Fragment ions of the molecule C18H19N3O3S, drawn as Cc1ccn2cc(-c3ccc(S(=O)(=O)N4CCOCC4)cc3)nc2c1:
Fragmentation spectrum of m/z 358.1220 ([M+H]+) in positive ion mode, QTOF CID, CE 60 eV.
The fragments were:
    Peak m/z         Int.   assignment
      92.050           10
     180.081            4
     181.085            2
     182.086            6
     193.076            2     C13H9N2+
     206.085            4
     207.092           57    C14H11N2+
     208.100          100
